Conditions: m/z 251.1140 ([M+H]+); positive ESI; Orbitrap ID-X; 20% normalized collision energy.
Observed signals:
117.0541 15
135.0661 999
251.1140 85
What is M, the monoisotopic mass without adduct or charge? 250.1066. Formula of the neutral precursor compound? C11H14N4O3. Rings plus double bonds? 7. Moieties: alcohol, pyrimidine. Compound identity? 2'-Deoxytubercidin. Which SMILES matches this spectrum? Nc1ncnc2c1ccn2C1CC(O)C(CO)O1.
